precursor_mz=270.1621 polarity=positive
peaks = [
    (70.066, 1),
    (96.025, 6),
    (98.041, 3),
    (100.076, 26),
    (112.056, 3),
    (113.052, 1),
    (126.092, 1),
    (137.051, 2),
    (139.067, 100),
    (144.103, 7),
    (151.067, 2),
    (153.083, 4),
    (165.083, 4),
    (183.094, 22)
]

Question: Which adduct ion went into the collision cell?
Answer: [M+H]+
Question: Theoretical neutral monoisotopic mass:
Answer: 269.1540
Question: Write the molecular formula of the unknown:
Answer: C13H20FN3O2
Question: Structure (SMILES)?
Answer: CN(CC(O)CN1CCOCC1)c1ccc(F)cn1
Question: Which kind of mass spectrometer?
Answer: Bruker timsTOF Pro 2
Question: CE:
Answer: 40 eV
Question: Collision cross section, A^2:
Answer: 157.2
